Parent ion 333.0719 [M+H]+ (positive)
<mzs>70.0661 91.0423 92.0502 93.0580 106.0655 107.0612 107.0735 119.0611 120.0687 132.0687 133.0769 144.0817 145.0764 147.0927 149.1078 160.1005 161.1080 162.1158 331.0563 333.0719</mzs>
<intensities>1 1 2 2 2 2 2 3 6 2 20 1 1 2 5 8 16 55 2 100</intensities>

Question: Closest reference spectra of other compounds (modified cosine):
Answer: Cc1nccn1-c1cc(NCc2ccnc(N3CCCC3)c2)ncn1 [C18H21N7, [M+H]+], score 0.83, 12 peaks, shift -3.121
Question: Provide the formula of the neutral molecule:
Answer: C15H17BrN4
Question: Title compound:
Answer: 5-bromo-N-{[2-(pyrrolidin-1-yl)pyridin-4-yl]methyl}pyridin-2-amine
Question: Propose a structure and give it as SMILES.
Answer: Brc1ccc(NCc2ccnc(N3CCCC3)c2)nc1
Question: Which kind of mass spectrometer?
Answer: Bruker timsTOF Pro 2
Question: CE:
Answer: stepped 20/40/60 eV
Question: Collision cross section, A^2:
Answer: 172.8
